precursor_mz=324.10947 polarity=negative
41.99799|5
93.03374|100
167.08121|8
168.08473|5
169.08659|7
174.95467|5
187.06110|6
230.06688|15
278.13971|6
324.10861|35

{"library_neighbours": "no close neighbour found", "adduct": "[M-H]-", "neutral_mass": "325.1175", "candidate_formulas": "C13H19ClF3N3O (-0.4 ppm), C16H15N5O3 (-2.3 ppm), C13H21F2NO4S (+2.5 ppm); 22 CHNOPSFCl formulas within 5 ppm", "formula": "C16H15N5O3", "fragments": "230.06688 C10H8N5O2-, 93.03374 C6H5O-, 41.99799 CNO-", "diagnostic_ions": "41.99799 = cyanate", "groups": "amide; benzene ring; pyrazole; pyrimidine", "smiles": "c12ncn(C)c(=O)c1n[nH]c2C(=O)N1CC(Oc2ccccc2)C1", "instrument": "Orbitrap ID-X", "collision_energy": "NCE 30%"}
